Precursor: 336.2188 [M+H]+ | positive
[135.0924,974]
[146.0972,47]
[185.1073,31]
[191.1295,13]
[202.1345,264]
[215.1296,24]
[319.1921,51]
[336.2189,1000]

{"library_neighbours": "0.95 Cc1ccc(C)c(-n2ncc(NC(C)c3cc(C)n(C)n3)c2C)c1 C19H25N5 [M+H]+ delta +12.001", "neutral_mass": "335.2110", "candidate_formulas": "C20H25N5 (+1.6 ppm), C16H33NO4S (-4.5 ppm), C15H31FN3O2P (-6.8 ppm), C17H29N5S (-8.5 ppm), C20H30FNS (+9.6 ppm); 18 CHNOPSFCl formulas within 10 ppm", "formula": "C20H25N5", "fragments": "319.1921 C20H23N4+; 202.1345 C12H16N3+; 185.1073 C12H13N2+; 135.0924 C8H11N2+", "smiles": "c1cc(C)c(-n2ncc(NC(C)c3cc4n(n3)CCC4)c2C)cc1C", "instrument": "Bruker timsTOF Pro 2", "collision_energy": "20 eV", "ccs": "189.9"}
